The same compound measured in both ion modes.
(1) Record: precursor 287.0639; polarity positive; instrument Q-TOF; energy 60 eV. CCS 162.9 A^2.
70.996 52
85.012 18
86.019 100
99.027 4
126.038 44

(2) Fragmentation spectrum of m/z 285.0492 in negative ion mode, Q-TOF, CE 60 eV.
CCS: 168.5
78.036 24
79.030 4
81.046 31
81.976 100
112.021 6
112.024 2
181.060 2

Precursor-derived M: 286.0566 from 287.0639 as [M+H]+; 286.0565 from 285.0492 as [M-H]-.
formula	C10H14N4O2S2
fragments	from the [M+H]+ precursor, 126.038 C6H8NS+
smiles	Cc1nc(CNS(=O)(=O)c2cnn(C)c2)sc1C
